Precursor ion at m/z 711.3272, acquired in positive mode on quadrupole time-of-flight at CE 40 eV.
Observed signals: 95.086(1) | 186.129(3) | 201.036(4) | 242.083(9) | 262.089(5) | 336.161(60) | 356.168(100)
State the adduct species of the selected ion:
[2M+H]+
Molecular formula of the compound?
C18H23F2NO4
Peak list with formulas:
262.089 C11H14F2NO4+
Can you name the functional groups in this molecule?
amide; methoxy; benzene ring; morpholine
Any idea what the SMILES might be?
COc1cccc(C(=O)N2CCOC3(CCCCC3)C2)c1OC(F)F
Compound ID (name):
4-[2-(difluoromethoxy)-3-methoxybenzoyl]-1-oxa-4-azaspiro[5.5]undecane
